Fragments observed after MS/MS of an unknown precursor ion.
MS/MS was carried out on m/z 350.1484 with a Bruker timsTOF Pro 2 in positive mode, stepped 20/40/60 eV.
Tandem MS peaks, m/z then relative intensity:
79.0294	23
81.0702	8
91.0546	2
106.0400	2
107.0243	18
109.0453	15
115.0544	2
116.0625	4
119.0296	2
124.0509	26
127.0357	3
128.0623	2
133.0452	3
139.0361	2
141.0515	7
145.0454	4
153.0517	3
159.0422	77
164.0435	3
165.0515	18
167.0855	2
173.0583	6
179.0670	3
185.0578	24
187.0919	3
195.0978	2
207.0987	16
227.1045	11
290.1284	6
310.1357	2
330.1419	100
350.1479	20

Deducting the [M+H]+ adduct from the precursor gives 350.1484 - 1.0073 = 349.1411 Da.
62 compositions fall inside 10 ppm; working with C18H18F3N3O (+2.7 ppm; RDBE 10).
Consistent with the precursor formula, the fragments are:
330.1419 C18H18F2N3O+, loss of hydrogen fluoride (FH)
227.1045 C13H14F3+, loss of C5H5N3O
185.0578 C10H8F3+, loss of C8H11N3O
165.0515 C10H7F2+, loss of C8H12FN3O
159.0422 C8H6F3+, loss of C10H13N3O
124.0509 C5H6N3O+, loss of C13H13F3
109.0453 C7H6F+, loss of C11H13F2N3O
107.0243 C5H3N2O+, loss of C13H16F3N
79.0294 C4H3N2+, loss of C14H16F3NO
Possible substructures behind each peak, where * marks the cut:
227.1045 *CC1(c2cccc(C(F)(F)F)c2)CCCC1
124.0509 *NC(=O)c1cnccn1
107.0243 *C(=O)c1cnccn1
79.0294 *c1cnccn1
Spectrum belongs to N-({1-[3-(trifluoromethyl)phenyl]cyclopentyl}methyl)pyrazine-2-carboxamide (C18H18F3N3O); structure given as O=C(NCC1(c2cccc(C(F)(F)F)c2)CCCC1)c1cnccn1.
